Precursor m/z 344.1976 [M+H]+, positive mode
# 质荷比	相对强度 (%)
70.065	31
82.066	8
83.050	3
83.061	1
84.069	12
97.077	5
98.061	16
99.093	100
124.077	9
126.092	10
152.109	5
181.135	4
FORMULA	C19H25N3O3
SMILES	O=C(C1CCC1)N1CCN(CC(=O)N2CCOc3ccccc32)CC1
NAME	2-(4-cyclobutanecarbonylpiperazin-1-yl)-1-(3,4-dihydro-2H-1,4-benzoxazin-4-yl)ethan-1-one
INSTRUMENT	Bruker timsTOF Pro 2
COLLISION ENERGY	60 eV
CCS	190.1
